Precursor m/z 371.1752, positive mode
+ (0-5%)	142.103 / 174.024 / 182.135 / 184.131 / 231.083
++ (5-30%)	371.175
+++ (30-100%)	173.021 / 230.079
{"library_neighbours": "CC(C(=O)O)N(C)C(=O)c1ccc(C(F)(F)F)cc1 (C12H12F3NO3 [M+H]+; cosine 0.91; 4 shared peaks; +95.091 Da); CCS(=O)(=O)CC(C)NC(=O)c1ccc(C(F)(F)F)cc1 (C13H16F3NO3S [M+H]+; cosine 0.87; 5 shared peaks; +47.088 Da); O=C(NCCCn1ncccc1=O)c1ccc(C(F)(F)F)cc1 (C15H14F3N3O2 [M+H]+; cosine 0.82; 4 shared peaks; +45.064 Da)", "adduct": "[M+H-H2O]+", "neutral_mass": "388.1781", "formula": "C17H24BF3N2O4", "precursor_ion": "C17H23BF3N2O3+", "fragments": "173.021 C8H4F3O+", "groups": "amide; benzene ring; trifluoromethyl", "smiles": "CC(C)CC(NC(=O)C(C)(C)NC(=O)c1ccccc1C(F)(F)F)B(O)O", "instrument": "Orbitrap ID-X", "collision_energy": "NCE 30%"}
